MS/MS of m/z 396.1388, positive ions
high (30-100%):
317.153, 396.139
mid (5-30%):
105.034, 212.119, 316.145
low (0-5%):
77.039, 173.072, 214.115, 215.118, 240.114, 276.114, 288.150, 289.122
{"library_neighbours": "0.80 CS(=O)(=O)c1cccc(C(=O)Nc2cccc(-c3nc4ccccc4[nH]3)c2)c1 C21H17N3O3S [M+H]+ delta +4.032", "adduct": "[M+H]+", "neutral_mass": "395.1304", "formula": "C21H21N3O3S", "fragments": "317.153 C20H19N3O+, 316.145 C20H18N3O+, 212.119 C13H14N3+, 105.034 C7H5O+, 77.039 C6H5+", "smiles": "CS(=O)(=O)c1ccc(C(=O)Nc2ccc(-c3cn4c(n3)CCCC4)cc2)cc1", "instrument": "Bruker timsTOF Pro 2", "collision_energy": "20/40/60 eV combined", "ccs": "197.9"}
